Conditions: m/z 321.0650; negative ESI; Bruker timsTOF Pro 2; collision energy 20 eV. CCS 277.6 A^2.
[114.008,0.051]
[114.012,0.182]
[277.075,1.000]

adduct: [M-H]-
formula: C15H15ClN2O4
precursor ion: C15H14ClN2O4-
fragments: 277.075 C14H14ClN2O2-, 114.012 C5H5ClN-
neutral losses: CO2 (carbon dioxide) to 277.075
rdbe: 9
smiles: COc1ccc(C(NC(=O)c2cc(Cl)cn2C)C(=O)O)cc1
name: 2-[(4-chloro-1-methyl-1H-pyrrol-2-yl)formamido]-2-(4-methoxyphenyl)acetic acid
